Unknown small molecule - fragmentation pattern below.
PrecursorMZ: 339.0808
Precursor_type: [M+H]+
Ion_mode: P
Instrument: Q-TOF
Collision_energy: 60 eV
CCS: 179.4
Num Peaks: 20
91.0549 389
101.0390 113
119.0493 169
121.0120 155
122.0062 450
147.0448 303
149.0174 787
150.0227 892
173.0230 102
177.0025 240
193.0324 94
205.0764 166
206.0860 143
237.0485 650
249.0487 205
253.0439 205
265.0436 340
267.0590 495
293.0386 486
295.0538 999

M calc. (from [M+H]+): 339.0808 - 1.0073 = 338.0735 Da
formula_candidates=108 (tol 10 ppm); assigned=C18H14N2O3S; error=+3.0 ppm; rdbe=13
Fragment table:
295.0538 C16H11N2O2S+, loss of C2H4O
293.0386 C16H9N2O2S+, loss of C2H6O
267.0590 C15H11N2OS+, loss of C3H4O2
265.0436 C15H9N2OS+, loss of C3H6O2
249.0487 C15H9N2S+, loss of C3H6O3
119.0493 C8H7O+, loss of C10H8N2O2S
91.0549 C7H7+, loss of C11H8N2O3S; benzyl/tropylium
The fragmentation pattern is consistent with O(C)c1cc(C=c2sc3nc4ccccc4n3c2=O)ccc1OC, formula C18H14N2O3S.
Isomers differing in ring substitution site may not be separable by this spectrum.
